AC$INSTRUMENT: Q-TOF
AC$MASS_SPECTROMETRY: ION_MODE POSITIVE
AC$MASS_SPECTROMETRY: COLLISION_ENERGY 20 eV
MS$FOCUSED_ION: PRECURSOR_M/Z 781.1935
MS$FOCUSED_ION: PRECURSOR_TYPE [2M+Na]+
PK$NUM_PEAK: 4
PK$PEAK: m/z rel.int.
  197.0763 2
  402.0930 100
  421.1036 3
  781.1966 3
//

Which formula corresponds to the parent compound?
C17H21N3O3S2
